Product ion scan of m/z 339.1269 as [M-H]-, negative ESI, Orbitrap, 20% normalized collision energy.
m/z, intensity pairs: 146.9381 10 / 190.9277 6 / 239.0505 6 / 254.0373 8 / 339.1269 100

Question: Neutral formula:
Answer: C20H21ClN2O
Question: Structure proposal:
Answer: CC(C)C(=O)NCC(c1ccccc1Cl)c1c[nH]c2ccccc12
